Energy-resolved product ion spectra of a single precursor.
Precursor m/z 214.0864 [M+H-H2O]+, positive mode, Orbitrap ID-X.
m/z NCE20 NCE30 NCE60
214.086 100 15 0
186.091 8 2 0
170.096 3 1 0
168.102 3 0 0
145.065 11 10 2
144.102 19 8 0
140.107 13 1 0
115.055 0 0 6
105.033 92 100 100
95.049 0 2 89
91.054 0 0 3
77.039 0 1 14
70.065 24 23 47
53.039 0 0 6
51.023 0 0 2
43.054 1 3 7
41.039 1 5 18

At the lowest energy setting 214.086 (C13H12NO2+) is the base peak; at the highest, 105.033 (C7H5O+) is.
Fragments: 145.065 C10H9O+; 105.033 C7H5O+; 95.049 C6H7O+; 77.039 C6H5+; 70.065 C4H8N+; 41.039 C3H5+
Formula: C13H13NO3
Smiles: O=C(c1ccccc1)N1CC2CC1(C(=O)O)C2
